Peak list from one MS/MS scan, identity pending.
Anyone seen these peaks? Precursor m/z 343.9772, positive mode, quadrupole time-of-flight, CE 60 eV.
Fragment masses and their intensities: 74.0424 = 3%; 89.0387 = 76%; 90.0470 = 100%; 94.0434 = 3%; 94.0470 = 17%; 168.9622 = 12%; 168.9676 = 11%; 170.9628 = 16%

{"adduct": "[M+H]+", "formula": "C10H12BrF2NO3S", "name": "3-bromo-N-(2,2-difluoro-3-hydroxypropyl)-2-methylbenzene-1-sulfonamide", "smiles": "Cc1c(Br)cccc1S(=O)(=O)NCC(F)(F)CO"}
